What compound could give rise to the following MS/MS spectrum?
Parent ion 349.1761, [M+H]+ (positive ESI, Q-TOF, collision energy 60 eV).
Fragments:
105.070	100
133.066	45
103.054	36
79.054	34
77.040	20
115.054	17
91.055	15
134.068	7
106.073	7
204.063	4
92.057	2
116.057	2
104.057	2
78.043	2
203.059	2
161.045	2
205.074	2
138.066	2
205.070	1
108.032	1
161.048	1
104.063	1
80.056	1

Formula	C18H24N2O5
Smiles	c1cccc(CC)c1C(=O)N1CCOC(CN(CC(=O)O)C(C)=O)C1
